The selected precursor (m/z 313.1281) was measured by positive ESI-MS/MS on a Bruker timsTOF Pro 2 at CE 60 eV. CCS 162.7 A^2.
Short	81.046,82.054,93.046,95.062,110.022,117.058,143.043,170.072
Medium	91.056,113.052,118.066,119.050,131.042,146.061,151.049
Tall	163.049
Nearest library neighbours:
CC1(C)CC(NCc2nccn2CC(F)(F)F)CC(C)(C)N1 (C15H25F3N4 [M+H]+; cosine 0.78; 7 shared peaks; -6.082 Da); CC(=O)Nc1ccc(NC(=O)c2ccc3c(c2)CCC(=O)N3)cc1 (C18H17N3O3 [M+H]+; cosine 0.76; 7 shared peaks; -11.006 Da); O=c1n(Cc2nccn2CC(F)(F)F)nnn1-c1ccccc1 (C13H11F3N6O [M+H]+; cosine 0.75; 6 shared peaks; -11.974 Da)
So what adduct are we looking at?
[M+H]+
Which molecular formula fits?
C14H15F3N4O
In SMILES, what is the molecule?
Cc1cccc(C(N)=O)c1NCc1nccn1CC(F)(F)F
Exam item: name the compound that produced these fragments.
3-methyl-2-({[1-(2,2,2-trifluoroethyl)-1H-imidazol-2-yl]methyl}amino)benzamide
